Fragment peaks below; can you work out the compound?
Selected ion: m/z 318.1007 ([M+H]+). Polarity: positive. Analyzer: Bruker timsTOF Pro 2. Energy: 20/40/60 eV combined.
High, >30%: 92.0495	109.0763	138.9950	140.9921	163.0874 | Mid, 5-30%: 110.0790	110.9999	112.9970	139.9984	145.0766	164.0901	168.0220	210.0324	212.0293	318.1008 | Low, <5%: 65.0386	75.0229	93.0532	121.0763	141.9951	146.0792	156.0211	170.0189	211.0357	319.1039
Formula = C16H16ClN3O2
Smiles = Cc1ccc(NC(=O)CCNC(=O)c2ccccc2Cl)nc1
